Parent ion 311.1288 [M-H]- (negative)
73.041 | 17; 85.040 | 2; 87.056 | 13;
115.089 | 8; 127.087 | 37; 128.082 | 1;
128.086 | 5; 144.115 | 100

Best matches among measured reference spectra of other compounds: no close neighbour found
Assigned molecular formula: C14H21ClN4O2
Assigned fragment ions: 144.115 C6H14N3O-, 87.056 C3H7N2O-, 73.041 C2H5N2O-
Which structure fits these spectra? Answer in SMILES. O=C(CNC(=O)NCc1ccc(Cl)cc1)NCC(C)(C)N
MS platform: Bruker timsTOF Pro 2
Collision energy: 60 eV
Collision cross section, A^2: 177.0
